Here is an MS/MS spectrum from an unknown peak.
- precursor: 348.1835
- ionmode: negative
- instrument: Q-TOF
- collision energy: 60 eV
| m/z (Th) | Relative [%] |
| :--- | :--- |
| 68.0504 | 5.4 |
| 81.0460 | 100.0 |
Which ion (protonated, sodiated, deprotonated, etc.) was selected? [M-H]-. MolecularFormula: C20H23N5O. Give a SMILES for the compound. CCn1nc(C)cc1C(=O)Nc1c(C)c(C2CC2)nn1-c1ccccc1. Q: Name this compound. N-(3-cyclopropyl-4-methyl-1-phenyl-1H-pyrazol-5-yl)-1-ethyl-3-methyl-1H-pyrazole-5-carboxamide.
